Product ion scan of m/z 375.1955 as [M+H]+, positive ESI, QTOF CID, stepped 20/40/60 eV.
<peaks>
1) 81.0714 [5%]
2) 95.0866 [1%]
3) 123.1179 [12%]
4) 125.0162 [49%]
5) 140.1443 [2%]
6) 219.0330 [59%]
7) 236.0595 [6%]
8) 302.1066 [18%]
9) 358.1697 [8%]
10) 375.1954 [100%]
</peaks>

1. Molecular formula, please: C20H27ClN4O
2. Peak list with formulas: 358.1697 C20H25ClN3O+; 302.1066 C16H17ClN3O+; 236.0595 C11H11ClN3O+; 219.0330 C11H8ClN2O+; 125.0162 C7H6Cl+; 123.1179 C9H15+; 81.0714 C6H9+
3. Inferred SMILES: CC1(C)CC(NC(=O)c2cnn(Cc3ccccc3Cl)c2)CC(C)(C)N1
